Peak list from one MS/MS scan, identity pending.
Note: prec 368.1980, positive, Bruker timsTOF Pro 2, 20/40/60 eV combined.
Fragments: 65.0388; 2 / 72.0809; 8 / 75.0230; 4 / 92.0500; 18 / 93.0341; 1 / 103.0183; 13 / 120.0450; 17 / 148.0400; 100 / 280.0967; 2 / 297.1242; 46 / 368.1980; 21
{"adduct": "[M+H]+", "neutral_losses": "C4H9N (pyrrolidine) to 297.1242", "formula": "C21H25N3O3", "name": "N1-[2-(3-methoxyphenyl)-2-(pyrrolidin-1-yl)ethyl]benzene-1,3-dicarboxamide", "smiles": "COc1cccc(C(CNC(=O)c2cccc(C(N)=O)c2)N2CCCC2)c1"}
